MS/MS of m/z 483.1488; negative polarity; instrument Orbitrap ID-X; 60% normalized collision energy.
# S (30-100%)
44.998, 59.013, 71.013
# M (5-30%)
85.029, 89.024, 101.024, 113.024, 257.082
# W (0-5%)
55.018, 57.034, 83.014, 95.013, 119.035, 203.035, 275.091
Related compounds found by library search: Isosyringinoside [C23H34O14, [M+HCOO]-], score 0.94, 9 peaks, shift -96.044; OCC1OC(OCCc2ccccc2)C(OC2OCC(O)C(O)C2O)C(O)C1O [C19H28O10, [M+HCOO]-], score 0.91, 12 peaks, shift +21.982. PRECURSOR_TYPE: [M+HCOO]-. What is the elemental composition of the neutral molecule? C21H26O10. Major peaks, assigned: 257.082 C15H13O4-, 89.024 C3H5O3-, 71.013 C3H3O2-, 59.013 C2H3O2-, 44.998 CHO2-. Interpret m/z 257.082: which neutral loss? C7H14O8. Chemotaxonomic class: Organoheterocyclic compounds / Benzopyrans. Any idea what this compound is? sec-o-Glucosylhamaudol. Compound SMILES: OCC1OC(OC2Cc3c(cc4oc(C)cc(=O)c4c3O)OC2(C)C)C(O)C(O)C1O. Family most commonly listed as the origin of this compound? Apiaceae.
